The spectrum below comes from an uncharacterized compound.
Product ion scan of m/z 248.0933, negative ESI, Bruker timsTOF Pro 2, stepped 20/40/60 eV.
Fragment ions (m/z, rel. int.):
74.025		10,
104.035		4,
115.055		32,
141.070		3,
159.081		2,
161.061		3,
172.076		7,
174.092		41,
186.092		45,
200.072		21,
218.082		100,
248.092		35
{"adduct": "[M-H]-", "neutral_mass": "249.1001", "precursor_ion": "C13H14NO4-", "fragments": "218.082 C12H12NO3-; 186.092 C12H12NO-; 174.092 C11H12NO-", "neutral_losses": "CH2O (formaldehyde) to 218.082", "diagnostic_ions": "74.025 = glycinate", "formula": "C13H15NO4", "rdbe": "7", "groups": "carboxylic acid; amide; alcohol; benzene ring", "smiles": "O=C(NC(CO)C(=O)O)C1Cc2ccccc2C1"}
